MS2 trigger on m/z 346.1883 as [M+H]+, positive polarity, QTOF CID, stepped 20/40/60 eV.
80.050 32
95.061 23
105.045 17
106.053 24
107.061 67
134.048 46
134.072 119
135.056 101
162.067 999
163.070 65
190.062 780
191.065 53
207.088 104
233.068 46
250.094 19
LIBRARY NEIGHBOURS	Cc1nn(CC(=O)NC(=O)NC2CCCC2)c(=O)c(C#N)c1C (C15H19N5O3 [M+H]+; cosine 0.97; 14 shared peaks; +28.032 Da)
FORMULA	C17H23N5O3
SMILES	Cc1nn(CC(=O)NC(=O)NC2CCCCC2C)c(=O)c(C#N)c1C
